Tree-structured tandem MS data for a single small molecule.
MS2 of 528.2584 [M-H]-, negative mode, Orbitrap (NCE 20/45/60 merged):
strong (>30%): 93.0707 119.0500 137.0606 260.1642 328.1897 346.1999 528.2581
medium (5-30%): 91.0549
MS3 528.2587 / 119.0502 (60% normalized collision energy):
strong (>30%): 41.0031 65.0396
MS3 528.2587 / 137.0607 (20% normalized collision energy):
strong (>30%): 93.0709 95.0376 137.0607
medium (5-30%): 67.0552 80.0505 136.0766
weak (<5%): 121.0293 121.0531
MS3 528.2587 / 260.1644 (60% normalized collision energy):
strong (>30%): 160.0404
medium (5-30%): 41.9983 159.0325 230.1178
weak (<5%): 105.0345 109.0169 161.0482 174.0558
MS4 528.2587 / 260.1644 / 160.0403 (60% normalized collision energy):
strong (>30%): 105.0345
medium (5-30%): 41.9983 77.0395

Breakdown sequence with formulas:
C29H38NO8-, minus C21H31NO7 gives C8H7O-
C29H38NO8-, minus C21H29NO6 gives C8H9O2-
C29H38NO8-, minus C13H16O6 gives C16H22NO2-, minus C7H16 gives C9H6NO2-
Q: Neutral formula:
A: C29H39NO8
Q: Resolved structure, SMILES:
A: CC=CC=CC=CC(=O)OC1C(OC)C2=C(C(=O)N(C(CCC(=O)O)C(=O)O)C2)C2(C)CCCC(C)(C)C12
